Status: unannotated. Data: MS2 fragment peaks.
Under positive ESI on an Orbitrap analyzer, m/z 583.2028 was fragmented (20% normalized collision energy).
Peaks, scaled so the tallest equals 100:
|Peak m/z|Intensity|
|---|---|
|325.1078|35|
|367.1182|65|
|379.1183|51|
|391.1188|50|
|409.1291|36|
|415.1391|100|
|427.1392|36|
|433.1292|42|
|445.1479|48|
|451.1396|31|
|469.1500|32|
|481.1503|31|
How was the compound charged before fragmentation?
[M+H]+
Give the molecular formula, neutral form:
C27H34O14
Any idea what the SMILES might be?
O=C(CCc1ccccc1)c1c(O)c(C2OC(CO)C(O)C(O)C2O)c(O)c(C2OC(CO)C(O)C(O)C2O)c1O
